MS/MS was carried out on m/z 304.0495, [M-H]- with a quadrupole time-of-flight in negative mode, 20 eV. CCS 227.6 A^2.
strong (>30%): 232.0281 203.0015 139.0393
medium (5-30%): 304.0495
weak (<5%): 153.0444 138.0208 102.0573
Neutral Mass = 305.0569
Precursor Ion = C11H14NO7S-
Fragments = 232.0281 C8H10NO5S-, 203.0015 C7H7O5S-, 139.0393 C7H7O3-
Formula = C11H15NO7S
Rdbe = 5
Groups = carboxylic acid, ester, methoxy, sulfonamide, furan
Smiles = C(=O)(O)C(C)N(C)S(=O)(=O)c1cc(C(=O)OC)c(C)o1
Name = (2S)-2-[N-methyl-4-(methoxycarbonyl)-5-methylfuran-2-sulfonamido]propanoic acid
